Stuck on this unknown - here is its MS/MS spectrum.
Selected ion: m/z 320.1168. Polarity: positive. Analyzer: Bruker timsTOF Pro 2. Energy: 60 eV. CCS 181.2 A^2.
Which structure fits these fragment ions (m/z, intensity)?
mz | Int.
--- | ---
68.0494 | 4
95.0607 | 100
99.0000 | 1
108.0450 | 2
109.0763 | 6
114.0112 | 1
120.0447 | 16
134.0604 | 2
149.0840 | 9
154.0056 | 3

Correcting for [M+H]+, the parent compound comes out at 320.1168 - 1.0073 = 319.1095 Da.
Formula: C16H18ClN3O2, +2.4 ppm, RDBE 9 (one of 54 candidates at 10 ppm).
MS2 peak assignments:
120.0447 C7H6NO+, loss of C9H13ClN2O
109.0763 C6H9N2+, loss of C10H10ClNO2
95.0607 C5H7N2+, loss of C11H12ClNO2
68.0494 C4H6N+, loss of C12H13ClN2O2
Proposed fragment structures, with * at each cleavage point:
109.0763 *CCc1cnn(C)c1
95.0607 *Cc1cnn(C)c1
Formula C16H18ClN3O2 - structure CC1CN(C(=O)CCc2cnn(C)c2)c2cc(Cl)ccc2O1.
